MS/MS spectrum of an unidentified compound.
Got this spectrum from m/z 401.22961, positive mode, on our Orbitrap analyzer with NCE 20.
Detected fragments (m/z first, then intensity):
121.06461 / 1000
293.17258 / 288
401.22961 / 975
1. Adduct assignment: [M+H]+
2. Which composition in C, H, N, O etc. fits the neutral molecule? C20H28N6O3
3. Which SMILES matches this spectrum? COc1ccc(CNc2nc(N(CCO)CCO)nc3c2ncn3C(C)C)cc1
